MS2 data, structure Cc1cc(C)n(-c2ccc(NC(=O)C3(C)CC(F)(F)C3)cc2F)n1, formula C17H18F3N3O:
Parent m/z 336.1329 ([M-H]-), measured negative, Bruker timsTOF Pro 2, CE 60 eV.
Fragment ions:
LARGE [over 30%]:
199.0665, 206.0727, 222.1031, 232.0875, 252.0940
MEDIUM [5 to 30%]:
191.0612, 192.0638, 193.0638, 205.0771, 207.0794, 207.0928, 218.0730, 224.0870, 238.0784, 242.1102
CCS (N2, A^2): 184.0
